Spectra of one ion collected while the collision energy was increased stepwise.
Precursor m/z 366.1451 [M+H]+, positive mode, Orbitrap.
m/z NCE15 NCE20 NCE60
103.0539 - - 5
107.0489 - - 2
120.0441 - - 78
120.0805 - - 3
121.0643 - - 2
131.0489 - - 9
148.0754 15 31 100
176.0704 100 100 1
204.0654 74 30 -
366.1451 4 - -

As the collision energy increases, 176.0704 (C10H10NO2+) gives way to 148.0754 (C9H10NO+) as the dominant ion.
Fragments	176.0704 C10H10NO2+; 148.0754 C9H10NO+; 120.0441 C7H6NO+
Formula	C20H19N3O4
Smiles	CCOc1ccccc1-c1noc(CN2C(=O)C(C)Oc3ccccc32)n1
Name	4-{[3-(2-ETHOXYPHENYL)-1,2,4-OXADIAZOL-5-YL]METHYL}-2-METHYL-3,4-DIHYDRO-2H-1,4-BENZOXAZIN-3-ONE
